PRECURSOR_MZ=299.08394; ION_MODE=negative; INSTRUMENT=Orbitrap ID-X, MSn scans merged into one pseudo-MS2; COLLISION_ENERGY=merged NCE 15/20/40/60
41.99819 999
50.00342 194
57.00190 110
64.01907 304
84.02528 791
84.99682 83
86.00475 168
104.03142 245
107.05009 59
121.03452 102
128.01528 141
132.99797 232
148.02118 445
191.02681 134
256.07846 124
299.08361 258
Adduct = [M-H]-
Formula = C13H14F2N2O4
Diagnostic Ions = 41.99819 = cyanate
Smiles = C(OC(=O)N1CC(O)(C(F)(F)C(N)=O)C1)c1ccccc1
